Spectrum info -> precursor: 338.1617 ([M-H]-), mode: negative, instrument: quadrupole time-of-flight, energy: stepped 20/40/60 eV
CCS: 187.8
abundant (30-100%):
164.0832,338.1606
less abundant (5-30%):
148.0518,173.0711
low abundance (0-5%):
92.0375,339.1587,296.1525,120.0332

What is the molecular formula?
C18H21N5O2
Deduce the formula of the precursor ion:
C18H20N5O2-
What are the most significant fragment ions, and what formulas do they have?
173.0711 C10H9N2O-, 164.0832 C8H10N3O-, 148.0518 C7H6N3O-, 92.0375 C5H4N2-
Substructure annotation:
amide; lactam; pyridine
Can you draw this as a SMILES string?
CN(C)C(=O)c1ccc(NC2CC(=O)N(C)C2c2cccnc2)nc1
